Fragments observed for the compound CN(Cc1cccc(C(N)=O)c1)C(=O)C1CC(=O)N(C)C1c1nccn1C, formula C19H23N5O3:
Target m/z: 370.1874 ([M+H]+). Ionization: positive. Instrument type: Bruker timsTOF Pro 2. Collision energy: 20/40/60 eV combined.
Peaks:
83.062/7;106.066/7;119.058/5;121.077/3;124.040/5;124.088/14;134.061/47;175.052/3;178.098/6;206.094/14;214.087/2;271.109/6;288.136/2;339.147/6;353.162/4;370.188/100
CCS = 184.1
